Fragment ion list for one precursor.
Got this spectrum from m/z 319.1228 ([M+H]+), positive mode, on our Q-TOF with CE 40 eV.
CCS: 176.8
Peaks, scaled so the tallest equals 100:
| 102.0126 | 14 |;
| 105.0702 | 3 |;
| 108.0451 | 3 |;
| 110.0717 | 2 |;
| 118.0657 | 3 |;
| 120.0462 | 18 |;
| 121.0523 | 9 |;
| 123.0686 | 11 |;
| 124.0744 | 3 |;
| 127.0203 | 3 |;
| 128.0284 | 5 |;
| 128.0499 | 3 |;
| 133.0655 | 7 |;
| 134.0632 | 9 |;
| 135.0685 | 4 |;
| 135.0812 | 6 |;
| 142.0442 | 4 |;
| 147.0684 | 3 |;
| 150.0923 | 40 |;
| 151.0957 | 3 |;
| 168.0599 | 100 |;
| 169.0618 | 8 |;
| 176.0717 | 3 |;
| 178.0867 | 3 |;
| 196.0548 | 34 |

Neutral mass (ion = [M+H]+): 319.1228 - 1.0073 = 318.1155 Da.
Taking C15H18N4O2S from the 60 candidates at 10 ppm (+1.5 ppm error, RDBE 9).
Assign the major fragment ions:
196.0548 C8H10N3OS+, loss of C7H9NO
168.0599 C7H10N3S+, loss of C8H9NO2
150.0923 C9H12NO+, loss of C6H7N3OS
142.0442 C5H8N3S+, loss of C10H11NO2
133.0655 C9H9O+, loss of C6H10N4OS
128.0284 C4H6N3S+, loss of C11H13NO2
102.0126 C2H4N3S+, loss of C13H15NO2
Answer: C15H18N4O2S, COc1ccccc1NC(=O)C(C)Sc1nncn1C1CC1
